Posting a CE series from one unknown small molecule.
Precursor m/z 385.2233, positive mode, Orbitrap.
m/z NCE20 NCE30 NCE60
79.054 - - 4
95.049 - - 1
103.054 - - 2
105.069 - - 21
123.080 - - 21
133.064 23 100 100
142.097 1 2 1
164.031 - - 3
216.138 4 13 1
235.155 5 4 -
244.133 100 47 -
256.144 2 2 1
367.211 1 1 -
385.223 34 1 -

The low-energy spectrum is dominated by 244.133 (C15H18NO2+), the high-energy spectrum by 133.064 (C9H9O+).
- Anyone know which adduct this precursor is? [M+H]+
- What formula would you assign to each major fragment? 244.133 C15H18NO2+; 216.138 C14H18NO+; 133.064 C9H9O+; 105.069 C8H9+
- What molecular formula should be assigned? C21H28N4O3
- Chemical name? 1-(3,5-dimethylbenzoyl)-N-[1-(2-methoxyethyl)-1H-pyrazol-3-yl]piperidine-3-carboxamide
- Structure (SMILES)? C(Cn1ccc(NC(=O)C2CCCN(C(=O)c3cc(C)cc(C)c3)C2)n1)OC
